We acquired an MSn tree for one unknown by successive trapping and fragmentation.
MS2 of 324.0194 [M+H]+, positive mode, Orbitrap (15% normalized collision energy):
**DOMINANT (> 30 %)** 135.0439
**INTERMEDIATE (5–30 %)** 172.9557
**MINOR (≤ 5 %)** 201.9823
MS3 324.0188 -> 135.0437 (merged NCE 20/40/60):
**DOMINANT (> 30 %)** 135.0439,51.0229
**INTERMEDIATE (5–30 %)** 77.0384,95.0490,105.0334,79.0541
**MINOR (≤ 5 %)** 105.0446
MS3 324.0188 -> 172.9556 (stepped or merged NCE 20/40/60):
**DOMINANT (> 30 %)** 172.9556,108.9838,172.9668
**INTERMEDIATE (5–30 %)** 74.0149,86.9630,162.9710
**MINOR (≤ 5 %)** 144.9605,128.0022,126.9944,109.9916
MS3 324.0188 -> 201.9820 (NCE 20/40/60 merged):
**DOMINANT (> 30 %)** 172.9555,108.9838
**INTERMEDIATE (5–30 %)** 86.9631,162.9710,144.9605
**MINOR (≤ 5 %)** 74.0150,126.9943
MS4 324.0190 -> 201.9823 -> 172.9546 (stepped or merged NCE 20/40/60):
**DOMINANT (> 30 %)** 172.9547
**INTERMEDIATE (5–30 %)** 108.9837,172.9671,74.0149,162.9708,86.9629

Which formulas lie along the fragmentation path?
C15H12Cl2NO3+ -(C7H5Cl2NO)-> C8H7O2+
C15H12Cl2NO3+ -(C8H9NO2)-> C7H3Cl2O+
C15H12Cl2NO3+ -(C7H6O2)-> C8H6Cl2NO+ -(CH3N)-> C7H3Cl2O+
{"formula": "C15H11Cl2NO3", "smiles": "O=C(NCc1ccc2c(c1)OCO2)c1c(Cl)cccc1Cl", "name": "Alda-1"}
